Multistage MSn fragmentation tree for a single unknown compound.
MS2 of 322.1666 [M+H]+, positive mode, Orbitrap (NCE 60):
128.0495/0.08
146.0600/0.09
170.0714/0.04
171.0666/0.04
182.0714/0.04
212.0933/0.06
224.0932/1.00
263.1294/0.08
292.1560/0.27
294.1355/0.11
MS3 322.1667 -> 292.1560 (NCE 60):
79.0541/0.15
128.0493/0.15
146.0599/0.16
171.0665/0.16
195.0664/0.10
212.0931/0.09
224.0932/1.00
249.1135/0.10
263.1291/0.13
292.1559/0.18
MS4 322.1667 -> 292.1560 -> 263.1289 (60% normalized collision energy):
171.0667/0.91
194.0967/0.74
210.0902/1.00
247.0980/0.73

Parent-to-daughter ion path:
C18H20N5O+ -(CH2O)-> C17H18N5+ -(CH3N)-> C16H15N4+
1. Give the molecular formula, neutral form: C18H19N5O
2. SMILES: C1CC2(CCN(c3cc(-c4ccccc4)nc4ncnn34)CC2)O1
3. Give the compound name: 7-{5-phenyl-[1,2,4]triazolo[1,5-a]pyrimidin-7-yl}-1-oxa-7-azaspiro[3.5]nonane
